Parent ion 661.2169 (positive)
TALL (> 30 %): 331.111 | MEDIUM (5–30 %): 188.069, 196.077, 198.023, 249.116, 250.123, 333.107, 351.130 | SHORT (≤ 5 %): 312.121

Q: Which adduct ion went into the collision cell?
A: [2M+H]+
Q: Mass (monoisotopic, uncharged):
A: 330.1038
Q: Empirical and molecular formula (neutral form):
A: C17H18N2O3S
Q: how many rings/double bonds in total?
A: 10
Q: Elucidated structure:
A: Cc1ccc(S(N)(=O)=O)c(C(=O)N2CCc3c(C)cccc32)c1
Q: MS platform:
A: Bruker timsTOF Pro 2
Q: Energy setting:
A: stepped 20/40/60 eV
Q: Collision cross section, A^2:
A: 243.8
